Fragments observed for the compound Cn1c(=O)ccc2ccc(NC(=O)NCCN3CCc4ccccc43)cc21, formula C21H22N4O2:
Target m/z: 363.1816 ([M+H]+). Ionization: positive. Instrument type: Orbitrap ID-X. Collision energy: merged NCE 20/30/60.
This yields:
244.1083 999 C13H14N3O2+
163.1230 980 C10H15N2+
201.0658 770 C11H9N2O2+
146.0961 647 C10H12N+
44.0494 366 C2H6N+
132.0806 286 C9H10N+
133.0840 178
173.0709 132 C10H9N2O+
